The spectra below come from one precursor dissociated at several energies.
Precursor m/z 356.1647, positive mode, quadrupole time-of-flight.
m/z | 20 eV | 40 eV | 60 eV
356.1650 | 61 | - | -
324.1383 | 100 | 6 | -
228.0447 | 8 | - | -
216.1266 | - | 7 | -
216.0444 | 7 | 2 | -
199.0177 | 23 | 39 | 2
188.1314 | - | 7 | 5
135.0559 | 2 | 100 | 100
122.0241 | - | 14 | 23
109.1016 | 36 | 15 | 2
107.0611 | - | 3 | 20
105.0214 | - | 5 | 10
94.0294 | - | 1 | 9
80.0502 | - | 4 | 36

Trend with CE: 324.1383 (C15H22N3O3S+) dominant early, 135.0559 (C7H7N2O+) dominant late.
What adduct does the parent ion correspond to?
[M+H]+
Assigned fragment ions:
324.1383 C15H22N3O3S+; 135.0559 C7H7N2O+; 109.1016 C8H13+; 107.0611 C6H7N2+; 80.0502 C5H6N+
Molecular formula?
C16H25N3O4S
In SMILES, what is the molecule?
CCCC1(COC)CCCN1C(=O)c1ccc(S(=O)(=O)NC)nc1
